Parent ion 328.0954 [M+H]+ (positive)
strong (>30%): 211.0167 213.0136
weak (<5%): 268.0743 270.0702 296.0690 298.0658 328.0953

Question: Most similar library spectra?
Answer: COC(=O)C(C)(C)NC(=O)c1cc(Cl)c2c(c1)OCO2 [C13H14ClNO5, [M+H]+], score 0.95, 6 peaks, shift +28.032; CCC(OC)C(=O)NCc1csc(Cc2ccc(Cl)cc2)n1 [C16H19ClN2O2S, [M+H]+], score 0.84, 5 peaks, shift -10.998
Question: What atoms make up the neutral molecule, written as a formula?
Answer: C15H18ClNO5
Question: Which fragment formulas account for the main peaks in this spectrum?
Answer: 268.0743 C13H15ClNO3+; 211.0167 C10H8ClO3+
Question: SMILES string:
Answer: COC(=O)C(C)(C)NC(=O)c1cc(Cl)c2c(c1)OCCCO2
Question: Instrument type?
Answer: Bruker timsTOF Pro 2
Question: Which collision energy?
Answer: 20 eV
Question: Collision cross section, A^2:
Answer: 176.7
